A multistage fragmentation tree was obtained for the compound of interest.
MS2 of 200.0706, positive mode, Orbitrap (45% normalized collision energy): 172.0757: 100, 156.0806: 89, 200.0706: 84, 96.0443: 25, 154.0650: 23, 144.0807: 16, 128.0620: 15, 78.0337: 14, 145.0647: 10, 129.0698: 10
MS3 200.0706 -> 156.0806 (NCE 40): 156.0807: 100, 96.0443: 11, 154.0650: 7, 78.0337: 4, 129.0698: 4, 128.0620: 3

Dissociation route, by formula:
C12H10NO2+ -(CO2)-> C11H10N+
1. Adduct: [M+H]+
2. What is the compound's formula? C12H9NO2
3. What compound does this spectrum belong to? 3-Phenylisonicotinic acid
4. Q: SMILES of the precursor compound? O=C(O)c1ccncc1-c1ccccc1
